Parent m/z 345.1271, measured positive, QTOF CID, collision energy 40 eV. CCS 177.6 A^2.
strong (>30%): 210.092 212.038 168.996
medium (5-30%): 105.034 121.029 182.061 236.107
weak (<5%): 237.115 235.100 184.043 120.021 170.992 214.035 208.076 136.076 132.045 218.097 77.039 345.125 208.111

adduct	[M+H]+
formula	C18H20N2O3S
smiles	CN(C)S(=O)(=O)c1cccc(C(=O)N2CCCc3ccccc32)c1
name	N,N-dimethyl-3-(1,2,3,4-tetrahydroquinoline-1-carbonyl)benzene-1-sulfonamide
